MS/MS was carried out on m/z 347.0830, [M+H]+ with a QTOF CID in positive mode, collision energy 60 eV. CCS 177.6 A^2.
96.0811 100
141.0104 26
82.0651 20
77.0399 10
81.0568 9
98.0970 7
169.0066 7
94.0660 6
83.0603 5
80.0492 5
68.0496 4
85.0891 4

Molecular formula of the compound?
C14H19ClN2O4S
Determine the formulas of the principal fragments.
141.0104 C7H6ClO+; 96.0811 C6H10N+; 82.0651 C5H8N+
Signature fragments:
77.0399 = phenyl
Total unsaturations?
6
Molecular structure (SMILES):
Cc1c(Cl)cc(C(=O)O)cc1S(=O)(=O)NCC1CCN(C)C1
